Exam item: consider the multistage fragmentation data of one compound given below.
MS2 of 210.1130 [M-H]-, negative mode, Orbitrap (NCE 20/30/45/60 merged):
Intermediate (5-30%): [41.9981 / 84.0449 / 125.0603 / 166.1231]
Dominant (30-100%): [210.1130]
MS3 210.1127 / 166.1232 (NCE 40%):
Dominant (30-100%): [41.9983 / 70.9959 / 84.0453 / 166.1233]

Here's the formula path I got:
C11H16NO3-, minus CO2 gives C10H16NO-
Formula	C11H17NO3
Smiles	O=C(O)C1CCC(NC(=O)C2CC2)CC1
